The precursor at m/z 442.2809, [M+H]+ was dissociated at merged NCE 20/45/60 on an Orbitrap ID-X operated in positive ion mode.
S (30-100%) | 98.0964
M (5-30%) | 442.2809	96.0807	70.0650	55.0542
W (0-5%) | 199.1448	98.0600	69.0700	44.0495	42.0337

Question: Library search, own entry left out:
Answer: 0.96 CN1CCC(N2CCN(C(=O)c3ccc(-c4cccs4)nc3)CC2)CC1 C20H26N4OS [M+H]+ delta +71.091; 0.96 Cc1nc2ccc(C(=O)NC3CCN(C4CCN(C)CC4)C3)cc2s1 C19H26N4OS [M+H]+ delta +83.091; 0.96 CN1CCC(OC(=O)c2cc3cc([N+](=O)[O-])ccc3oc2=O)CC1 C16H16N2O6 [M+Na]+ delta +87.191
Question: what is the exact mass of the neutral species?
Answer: 441.2740
Question: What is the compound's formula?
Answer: C24H35N5O3
Question: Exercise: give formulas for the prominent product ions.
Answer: 98.0964 C6H12N+; 98.0600 C5H8NO+; 96.0807 C6H10N+; 70.0650 C4H8N+; 55.0542 C4H7+
Question: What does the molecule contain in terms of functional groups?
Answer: amide; tertiary amine; benzene ring; piperidine; morpholine; pyrimidine
Question: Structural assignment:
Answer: CC(C)CN(C(=O)C1CN(Cc2nc3ccccc3c(=O)[nH]2)CCO1)C1CCN(C)CC1
